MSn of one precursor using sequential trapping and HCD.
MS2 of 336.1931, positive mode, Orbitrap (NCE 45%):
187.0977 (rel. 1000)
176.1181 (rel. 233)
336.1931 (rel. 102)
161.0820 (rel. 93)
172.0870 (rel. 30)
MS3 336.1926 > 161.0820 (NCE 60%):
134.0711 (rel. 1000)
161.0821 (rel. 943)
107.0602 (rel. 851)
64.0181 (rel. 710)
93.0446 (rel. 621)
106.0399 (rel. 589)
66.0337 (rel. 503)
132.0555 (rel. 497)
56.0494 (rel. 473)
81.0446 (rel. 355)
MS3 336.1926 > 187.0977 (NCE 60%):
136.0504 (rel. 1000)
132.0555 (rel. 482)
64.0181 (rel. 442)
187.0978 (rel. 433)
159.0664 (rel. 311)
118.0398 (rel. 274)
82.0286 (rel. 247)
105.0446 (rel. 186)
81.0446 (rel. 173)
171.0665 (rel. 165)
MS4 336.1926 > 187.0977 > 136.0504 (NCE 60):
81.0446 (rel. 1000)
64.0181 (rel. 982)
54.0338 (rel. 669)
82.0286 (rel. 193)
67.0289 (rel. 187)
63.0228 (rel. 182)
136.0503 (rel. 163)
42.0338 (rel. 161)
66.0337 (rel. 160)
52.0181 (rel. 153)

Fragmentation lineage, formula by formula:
C18H22N7+ -(C10H13N3)-> C8H9N4+
C18H22N7+ -(C8H11N3)-> C10H11N4+
Name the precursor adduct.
[M+H]+
Which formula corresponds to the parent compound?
C18H21N7
Top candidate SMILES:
Cc1nc(C2CC2)cc(N2CCN(c3nccn4nccc34)CC2)n1
What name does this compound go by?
4-cyclopropyl-2-methyl-6-(4-{pyrazolo[1,5-a]pyrazin-4-yl}piperazin-1-yl)pyrimidine
